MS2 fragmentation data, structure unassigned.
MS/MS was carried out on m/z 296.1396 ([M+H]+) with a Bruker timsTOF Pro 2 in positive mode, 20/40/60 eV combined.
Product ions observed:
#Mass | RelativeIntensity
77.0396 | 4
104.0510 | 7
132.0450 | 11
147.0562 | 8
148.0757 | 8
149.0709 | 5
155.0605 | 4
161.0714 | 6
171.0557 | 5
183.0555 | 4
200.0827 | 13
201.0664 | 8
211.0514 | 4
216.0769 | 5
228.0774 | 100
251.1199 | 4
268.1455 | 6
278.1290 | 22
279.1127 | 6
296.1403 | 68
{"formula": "C17H17N3O2", "smiles": "N#CC1(C(=O)Nc2ccc3c(c2)CC(=O)N3)CC12CCCC2"}
